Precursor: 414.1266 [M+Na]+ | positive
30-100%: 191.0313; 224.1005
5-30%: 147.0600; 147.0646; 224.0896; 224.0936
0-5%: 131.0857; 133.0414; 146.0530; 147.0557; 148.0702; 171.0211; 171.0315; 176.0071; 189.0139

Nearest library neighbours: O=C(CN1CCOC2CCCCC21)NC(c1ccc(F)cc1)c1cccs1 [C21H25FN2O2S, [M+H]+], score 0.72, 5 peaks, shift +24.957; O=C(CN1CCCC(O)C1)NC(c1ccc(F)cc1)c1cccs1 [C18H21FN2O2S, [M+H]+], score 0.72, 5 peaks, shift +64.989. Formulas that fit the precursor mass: C19H22FN3O3S (+2.0 ppm), C17H24F2NO5P (+3.5 ppm), C18H22ClN5O3 (-9.6 ppm); 121 CHNOPSFCl formulas within 10 ppm. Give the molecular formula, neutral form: C19H22FN3O3S. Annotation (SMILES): NC(=O)COC1CCN(CC(=O)NC(c2ccc(F)cc2)c2cccs2)C1. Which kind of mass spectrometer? Bruker timsTOF Pro 2. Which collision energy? 60 eV. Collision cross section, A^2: 201.1.
